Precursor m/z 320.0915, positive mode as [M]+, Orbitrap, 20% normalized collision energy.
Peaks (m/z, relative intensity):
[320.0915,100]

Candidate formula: C19H14NO4+
